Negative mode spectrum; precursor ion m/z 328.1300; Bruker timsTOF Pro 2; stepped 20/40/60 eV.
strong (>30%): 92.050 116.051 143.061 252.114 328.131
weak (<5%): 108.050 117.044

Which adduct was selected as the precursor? [M-H]-
Formula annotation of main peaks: 252.114 C15H14N3O-, 143.061 C9H7N2-, 92.050 C6H6N-
Chemical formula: C17H19N3O4
SMILES: c1cc(C(=O)N2CC(OC)CC2(C)C(=O)O)nn1-c1ccccc1
